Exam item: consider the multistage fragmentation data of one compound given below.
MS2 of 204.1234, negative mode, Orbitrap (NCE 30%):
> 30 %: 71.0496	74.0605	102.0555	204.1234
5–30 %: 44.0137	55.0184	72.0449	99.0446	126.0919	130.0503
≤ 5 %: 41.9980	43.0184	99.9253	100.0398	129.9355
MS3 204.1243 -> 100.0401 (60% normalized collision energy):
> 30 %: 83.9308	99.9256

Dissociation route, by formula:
C9H18NO4- -(C5H12O2)-> C4H6NO2-
Precursor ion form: [M-H]-. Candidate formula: C9H19NO4. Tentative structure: CC(C)(CO)C(O)C(=O)NCCCO.
